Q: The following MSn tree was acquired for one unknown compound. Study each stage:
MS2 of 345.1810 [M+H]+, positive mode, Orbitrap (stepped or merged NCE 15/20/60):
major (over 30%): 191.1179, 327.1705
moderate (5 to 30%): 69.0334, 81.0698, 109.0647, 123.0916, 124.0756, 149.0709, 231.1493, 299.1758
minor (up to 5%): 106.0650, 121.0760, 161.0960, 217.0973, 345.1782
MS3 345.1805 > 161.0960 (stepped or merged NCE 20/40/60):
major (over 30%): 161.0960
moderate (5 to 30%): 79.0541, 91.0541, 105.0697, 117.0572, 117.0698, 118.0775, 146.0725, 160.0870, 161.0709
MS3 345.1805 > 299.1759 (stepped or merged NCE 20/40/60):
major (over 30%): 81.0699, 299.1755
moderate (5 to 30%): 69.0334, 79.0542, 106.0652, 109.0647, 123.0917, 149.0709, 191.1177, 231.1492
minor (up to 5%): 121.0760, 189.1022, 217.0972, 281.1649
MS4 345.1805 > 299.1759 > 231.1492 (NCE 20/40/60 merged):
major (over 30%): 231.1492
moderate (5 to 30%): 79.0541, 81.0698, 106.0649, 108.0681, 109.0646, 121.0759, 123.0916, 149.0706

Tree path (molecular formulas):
C19H25N2O4+ -(CH2O2)-> C18H23N2O2+ -(C4H4O)-> C14H19N2O+
FORMULA: C19H24N2O4
SMILES: Cc1c(NC(=O)C2CC2)cccc1NC(=O)C1CCCCC1C(=O)O
NAME: 2-[({3-[(cyclopropylcarbonyl)amino]-2-methylphenyl}amino)carbonyl]cyclohexanecarboxylic acid
